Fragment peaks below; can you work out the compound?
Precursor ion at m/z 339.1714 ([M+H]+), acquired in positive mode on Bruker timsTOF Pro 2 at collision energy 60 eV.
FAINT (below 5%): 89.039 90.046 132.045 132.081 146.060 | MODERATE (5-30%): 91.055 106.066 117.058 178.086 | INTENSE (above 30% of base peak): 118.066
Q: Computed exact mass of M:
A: 338.1630
Q: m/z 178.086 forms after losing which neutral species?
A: C10H11NO
Q: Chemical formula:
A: C20H22N2O3
Q: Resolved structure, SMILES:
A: COC(=O)CNc1ccc(CC(=O)N2CCCc3ccccc32)cc1
